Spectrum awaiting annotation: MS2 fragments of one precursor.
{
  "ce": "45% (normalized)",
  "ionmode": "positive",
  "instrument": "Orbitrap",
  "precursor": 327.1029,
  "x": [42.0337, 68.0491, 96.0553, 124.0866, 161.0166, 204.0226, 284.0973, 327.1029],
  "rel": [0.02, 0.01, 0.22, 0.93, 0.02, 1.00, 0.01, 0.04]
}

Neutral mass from [M+H]+: 327.1029 - 1.0073 = 326.0956 Da.
Mass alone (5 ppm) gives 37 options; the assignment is C15H14N6OS, error +2.0 ppm, RDBE 12.
With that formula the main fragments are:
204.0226 C9H6N3OS+, loss of C6H9N3
124.0866 C6H10N3+, loss of C9H5N3OS
96.0553 C4H6N3+, loss of C11H9N3OS
Annotated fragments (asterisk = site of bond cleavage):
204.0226 *n1cnc2c(sc3ncccc32)c1=O
124.0866 *Cc1nn(CC)nc1C
The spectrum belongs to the C15H14N6OS compound CCn1nc(C)c(Cn2cnc3c(sc4ncccc43)c2=O)n1.
